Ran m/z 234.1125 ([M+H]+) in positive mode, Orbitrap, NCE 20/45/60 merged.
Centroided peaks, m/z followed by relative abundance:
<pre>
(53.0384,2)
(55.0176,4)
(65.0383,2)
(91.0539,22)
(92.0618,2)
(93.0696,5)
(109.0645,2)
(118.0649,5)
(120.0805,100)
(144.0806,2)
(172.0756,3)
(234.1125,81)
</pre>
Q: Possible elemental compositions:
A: C13H15NO3 (+0.1 ppm), C11H17F2NS (+1.1 ppm), C7H16N5O2P (+4.6 ppm), C10H16FNO4 (-4.8 ppm); 6 CHNOPSFCl formulas within 5 ppm
Q: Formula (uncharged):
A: C13H15NO3
Q: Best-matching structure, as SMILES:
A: Cc1ccccc1N1CC(C(=O)O)CCC1=O
